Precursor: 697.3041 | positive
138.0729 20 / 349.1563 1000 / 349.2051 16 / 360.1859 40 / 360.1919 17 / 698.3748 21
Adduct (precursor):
[2M+H]+
So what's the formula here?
C18H21FN2O4
Instrument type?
Bruker timsTOF Pro 2
Which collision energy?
20 eV
Collision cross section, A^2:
259.7
